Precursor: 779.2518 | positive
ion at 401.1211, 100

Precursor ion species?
[2M+Na]+
Give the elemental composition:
C18H17F3N4O2
Precursor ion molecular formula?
C36H34F6N8NaO4+
Instrument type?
Bruker timsTOF Pro 2
Collision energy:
60 eV
CCS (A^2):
261.1
